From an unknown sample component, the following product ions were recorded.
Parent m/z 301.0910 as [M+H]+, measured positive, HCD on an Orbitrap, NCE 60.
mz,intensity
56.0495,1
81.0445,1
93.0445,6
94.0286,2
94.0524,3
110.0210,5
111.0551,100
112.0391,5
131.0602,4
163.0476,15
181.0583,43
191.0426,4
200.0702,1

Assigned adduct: [M+H]+. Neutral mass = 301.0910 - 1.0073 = 300.0837 Da.
formula_candidates=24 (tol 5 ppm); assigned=C12H11F3N4O2; error=+1.0 ppm; rdbe=8
The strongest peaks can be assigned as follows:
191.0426 C7H6F3N2O+, loss of C5H6N2O
163.0476 C6H6F3N2+, loss of C6H6N2O2
111.0551 C5H7N2O+, loss of C7H5F3N2O
93.0445 C5H5N2+, loss of C7H7F3N2O2
Annotation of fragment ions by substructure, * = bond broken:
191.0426 *C(=O)Cc1ccn(CC(F)(F)F)n1
163.0476 *Cc1ccn(CC(F)(F)F)n1
111.0551 *Nc1ncccc1O
The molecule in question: N-(3-hydroxypyridin-2-yl)-2-[1-(2,2,2-trifluoroethyl)-1H-pyrazol-3-yl]acetamide (C12H11F3N4O2), SMILES O=C(Cc1ccn(CC(F)(F)F)n1)Nc1ncccc1O.
